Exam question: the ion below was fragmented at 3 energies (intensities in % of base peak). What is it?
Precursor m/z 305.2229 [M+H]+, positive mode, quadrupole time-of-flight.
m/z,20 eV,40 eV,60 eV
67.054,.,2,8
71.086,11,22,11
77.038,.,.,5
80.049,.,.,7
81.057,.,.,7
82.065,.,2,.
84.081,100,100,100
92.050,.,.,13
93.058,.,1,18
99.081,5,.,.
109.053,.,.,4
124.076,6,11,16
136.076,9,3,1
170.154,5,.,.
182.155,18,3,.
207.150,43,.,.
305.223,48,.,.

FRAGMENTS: 207.150 C12H19N2O+, 182.155 C11H20NO+, 124.076 C7H10NO+, 93.058 C6H7N+, 92.050 C6H6N+, 84.081 C5H10N+, 71.086 C5H11+
FORMULA: C18H28N2O2
SMILES: CCC(CC)C(=O)N1CCC(Nc2cccc(OC)c2)CC1
